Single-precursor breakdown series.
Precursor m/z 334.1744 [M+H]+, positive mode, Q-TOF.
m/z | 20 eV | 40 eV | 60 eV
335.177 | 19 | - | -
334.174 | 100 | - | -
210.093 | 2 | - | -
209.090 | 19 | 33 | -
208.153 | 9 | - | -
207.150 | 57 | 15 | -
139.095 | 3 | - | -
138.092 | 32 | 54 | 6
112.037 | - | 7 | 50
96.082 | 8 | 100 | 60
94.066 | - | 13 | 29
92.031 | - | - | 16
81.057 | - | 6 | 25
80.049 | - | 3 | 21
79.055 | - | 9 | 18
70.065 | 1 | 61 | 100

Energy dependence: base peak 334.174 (C15H23F3N3O2+) at low CE -> 70.065 (C4H8N+) at high CE.
Q: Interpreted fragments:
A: 209.090 C8H12F3N2O+; 207.150 C12H19N2O+; 112.037 C3H5F3N+; 96.082 C6H10N+; 94.066 C6H8N+; 92.031 C3H4F2N+; 81.057 C5H7N+; 80.049 C5H6N+
Q: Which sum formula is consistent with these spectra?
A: C15H22F3N3O2
Q: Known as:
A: 1-[(5-tert-butyl-1,3-oxazol-2-yl)methyl]-N-(2,2,2-trifluoroethyl)pyrrolidine-2-carboxamide
Q: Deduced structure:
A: CC(C)(C)c1cnc(CN2CCCC2C(=O)NCC(F)(F)F)o1
